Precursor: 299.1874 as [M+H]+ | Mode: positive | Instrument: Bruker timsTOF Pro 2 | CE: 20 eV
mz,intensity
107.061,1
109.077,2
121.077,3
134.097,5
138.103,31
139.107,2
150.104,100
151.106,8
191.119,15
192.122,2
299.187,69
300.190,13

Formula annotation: C17H22N4O. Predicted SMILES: c1(NC(=O)CN2Cc3c[nH]nc3C(C)C2)ccc(C)c(C)c1.
